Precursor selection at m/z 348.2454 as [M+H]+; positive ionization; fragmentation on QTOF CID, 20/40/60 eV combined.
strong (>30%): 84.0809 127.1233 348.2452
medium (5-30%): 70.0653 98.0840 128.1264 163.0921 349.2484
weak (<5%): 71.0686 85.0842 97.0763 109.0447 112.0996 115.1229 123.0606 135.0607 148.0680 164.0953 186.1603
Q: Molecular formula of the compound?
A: C20H30FN3O
Q: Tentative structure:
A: CCN1CCN(CCC(=O)NC2c3cccc(F)c3CCC2C)CC1
Q: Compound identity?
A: 3-(4-ethylpiperazin-1-yl)-N-(5-fluoro-2-methyl-1,2,3,4-tetrahydronaphthalen-1-yl)propanamide
